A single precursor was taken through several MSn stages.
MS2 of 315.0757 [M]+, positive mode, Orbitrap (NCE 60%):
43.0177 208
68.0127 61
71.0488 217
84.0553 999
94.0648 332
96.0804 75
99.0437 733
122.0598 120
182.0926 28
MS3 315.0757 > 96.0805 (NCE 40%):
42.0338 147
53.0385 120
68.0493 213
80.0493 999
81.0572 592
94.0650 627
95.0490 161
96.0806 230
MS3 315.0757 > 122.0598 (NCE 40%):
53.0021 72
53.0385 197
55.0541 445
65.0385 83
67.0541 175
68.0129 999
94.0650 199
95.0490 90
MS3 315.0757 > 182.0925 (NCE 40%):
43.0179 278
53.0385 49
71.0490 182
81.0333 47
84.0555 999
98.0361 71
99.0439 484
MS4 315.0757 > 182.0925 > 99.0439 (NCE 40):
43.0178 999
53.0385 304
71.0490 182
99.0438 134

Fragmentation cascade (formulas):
C11H15N4O5S+ -(C4H7N3O4S)-> C7H8NO+
C11H15N4O5S+ -(C3H3NO3S)-> C8H12N3O2+ -(C3H5N3)-> C5H7O2+
Which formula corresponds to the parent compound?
C11H15N4O5S+
Candidate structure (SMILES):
C[n+]1ccn(CC2(C)C(C(=O)O)N3C(=O)CC3S2(=O)=O)n1
